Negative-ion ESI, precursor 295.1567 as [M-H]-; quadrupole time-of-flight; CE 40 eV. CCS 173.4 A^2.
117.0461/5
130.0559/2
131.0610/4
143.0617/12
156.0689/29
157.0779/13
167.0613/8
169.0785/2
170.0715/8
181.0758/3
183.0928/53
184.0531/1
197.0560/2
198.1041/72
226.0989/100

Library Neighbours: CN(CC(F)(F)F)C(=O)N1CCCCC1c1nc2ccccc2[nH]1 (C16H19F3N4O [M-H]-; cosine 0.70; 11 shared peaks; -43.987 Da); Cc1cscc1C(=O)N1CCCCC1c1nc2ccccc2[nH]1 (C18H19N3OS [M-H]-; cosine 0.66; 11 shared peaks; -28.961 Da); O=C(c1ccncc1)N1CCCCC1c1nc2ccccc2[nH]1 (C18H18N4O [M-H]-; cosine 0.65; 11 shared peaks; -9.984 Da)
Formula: C17H20N4O
Precursor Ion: C17H19N4O-
Smiles: CC(C)(C#N)C(=O)N1CCCCC1c1nc2ccccc2[nH]1
